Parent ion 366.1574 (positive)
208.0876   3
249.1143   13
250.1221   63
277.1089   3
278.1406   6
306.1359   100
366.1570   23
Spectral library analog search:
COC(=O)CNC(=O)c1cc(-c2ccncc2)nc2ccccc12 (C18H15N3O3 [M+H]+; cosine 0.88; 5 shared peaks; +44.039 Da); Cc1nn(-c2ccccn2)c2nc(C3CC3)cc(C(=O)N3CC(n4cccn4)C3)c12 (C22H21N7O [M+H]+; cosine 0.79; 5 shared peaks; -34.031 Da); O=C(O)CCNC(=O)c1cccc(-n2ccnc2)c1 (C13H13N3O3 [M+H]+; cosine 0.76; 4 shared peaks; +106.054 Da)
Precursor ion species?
[M+H]+
What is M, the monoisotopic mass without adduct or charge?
365.1488
Chemical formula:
C19H19N5O3
Report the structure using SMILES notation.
COC(=O)CNC(=O)c1cc(C2CC2)nc2c1c(C)nn2-c1ccccn1
Instrument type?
Bruker timsTOF Pro 2
Energy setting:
40 eV
CCS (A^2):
190.1
